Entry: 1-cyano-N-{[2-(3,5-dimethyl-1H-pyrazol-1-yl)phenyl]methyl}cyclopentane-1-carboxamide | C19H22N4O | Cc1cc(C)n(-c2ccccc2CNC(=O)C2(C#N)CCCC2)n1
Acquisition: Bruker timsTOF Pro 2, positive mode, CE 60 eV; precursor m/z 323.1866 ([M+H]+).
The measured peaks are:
115.055:586
129.058:410
143.074:1000
144.081:512
167.074:600
169.077:759
170.084:587
185.108:423
CCS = 179.7
